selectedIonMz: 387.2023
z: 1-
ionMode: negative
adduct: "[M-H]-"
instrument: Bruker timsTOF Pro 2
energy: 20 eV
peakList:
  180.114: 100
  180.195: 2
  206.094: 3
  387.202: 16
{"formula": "C18H27F3N4O2", "fragments": "206.094 C10H12N3O2-, 180.114 C9H14N3O-", "smiles": "CCc1n[nH]c(=O)c(CNC(=O)NC(C2CCCCC2)C(F)(F)F)c1CC"}
